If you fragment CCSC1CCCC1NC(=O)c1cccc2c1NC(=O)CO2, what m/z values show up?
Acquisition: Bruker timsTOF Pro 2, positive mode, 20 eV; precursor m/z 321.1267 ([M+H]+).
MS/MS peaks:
dominant [above 30% of base peak]:
176.0346 [C9H6NO3+]
intermediate [5-30%]:
321.1269 [C16H21N2O3S+] 146.1001 [C7H16NS+] 129.0735 [C7H13S+]
minor [below 5%]:
259.1078 [C14H15N2O3+]
Collision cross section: 175.8
